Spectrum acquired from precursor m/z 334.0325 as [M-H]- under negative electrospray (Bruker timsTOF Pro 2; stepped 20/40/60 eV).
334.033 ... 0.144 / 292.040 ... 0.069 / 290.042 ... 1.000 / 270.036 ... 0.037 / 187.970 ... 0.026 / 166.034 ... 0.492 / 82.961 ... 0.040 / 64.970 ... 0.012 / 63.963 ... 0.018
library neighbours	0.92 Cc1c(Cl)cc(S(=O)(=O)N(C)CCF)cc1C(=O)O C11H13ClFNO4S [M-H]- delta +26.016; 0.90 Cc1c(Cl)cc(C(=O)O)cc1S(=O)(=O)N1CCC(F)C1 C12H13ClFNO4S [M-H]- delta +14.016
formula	C13H15ClFNO4S
neutral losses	CO2 (carbon dioxide) to 290.042
smiles	Cc1c(Cl)cc(S(=O)(=O)N2CCCC(F)C2)cc1C(=O)O
name	3-chloro-5-[(3-fluoropiperidin-1-yl)sulfonyl]-2-methylbenzoic acid
